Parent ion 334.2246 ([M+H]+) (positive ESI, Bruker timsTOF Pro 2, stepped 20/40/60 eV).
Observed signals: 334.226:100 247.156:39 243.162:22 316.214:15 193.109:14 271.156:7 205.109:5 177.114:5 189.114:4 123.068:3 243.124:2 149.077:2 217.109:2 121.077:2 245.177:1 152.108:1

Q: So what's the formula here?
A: C17H27N5O2
Q: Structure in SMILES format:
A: C1CCN(c2cc(NCC3CC3)ncn2)CC1(O)CC(=O)N(C)C
